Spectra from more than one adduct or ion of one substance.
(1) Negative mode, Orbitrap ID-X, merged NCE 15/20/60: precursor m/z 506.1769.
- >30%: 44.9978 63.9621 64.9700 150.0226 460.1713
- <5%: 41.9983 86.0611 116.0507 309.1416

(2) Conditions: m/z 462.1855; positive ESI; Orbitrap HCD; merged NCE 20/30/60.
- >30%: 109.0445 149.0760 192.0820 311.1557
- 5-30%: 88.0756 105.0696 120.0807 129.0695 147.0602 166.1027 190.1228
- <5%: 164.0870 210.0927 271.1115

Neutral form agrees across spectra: 461.1787 from 506.1769 as [M+HCOO]-, 461.1782 from 462.1855 as [M+H]+.
Q: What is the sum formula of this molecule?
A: C23H28FN3O4S
Q: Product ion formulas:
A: from the [M+HCOO]- precursor, 460.1713 C23H27FN3O4S-, 150.0226 C4H8NO3S-, 64.9700 HO2S-, 63.9621 O2S-
Q: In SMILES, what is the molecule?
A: O=S(=O)(Cc1ccccc1CNC(=O)N1CCCC1c1ccc(F)cc1)N1CCOCC1
